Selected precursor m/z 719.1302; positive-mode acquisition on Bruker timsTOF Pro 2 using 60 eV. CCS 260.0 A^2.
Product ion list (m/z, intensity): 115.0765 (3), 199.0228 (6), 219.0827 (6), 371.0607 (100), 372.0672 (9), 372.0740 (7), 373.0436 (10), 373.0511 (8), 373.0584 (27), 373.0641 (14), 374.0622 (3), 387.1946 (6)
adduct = [2M+Na]+
formula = C17H17ClN2O2S
smiles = CC1CC1C(=O)Nc1ccc(Cl)c(C(=O)NCc2cccs2)c1
